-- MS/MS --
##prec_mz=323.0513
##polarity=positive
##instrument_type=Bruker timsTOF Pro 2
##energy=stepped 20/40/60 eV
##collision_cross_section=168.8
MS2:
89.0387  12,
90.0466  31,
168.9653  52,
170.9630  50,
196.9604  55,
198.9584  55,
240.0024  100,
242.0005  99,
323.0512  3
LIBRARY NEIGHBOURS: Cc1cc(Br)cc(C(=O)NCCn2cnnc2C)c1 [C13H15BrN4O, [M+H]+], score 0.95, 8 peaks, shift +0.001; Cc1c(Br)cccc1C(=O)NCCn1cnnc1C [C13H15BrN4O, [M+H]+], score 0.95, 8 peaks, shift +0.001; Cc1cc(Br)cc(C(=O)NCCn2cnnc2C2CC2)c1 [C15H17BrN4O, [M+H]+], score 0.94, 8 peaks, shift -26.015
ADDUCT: [M+H]+
NEUTRAL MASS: 322.0429
FORMULA: C13H15BrN4O
GROUPS: amide, benzene ring, aryl bromide
SMILES: Cc1ccc(Br)cc1C(=O)NCCn1cnnc1C
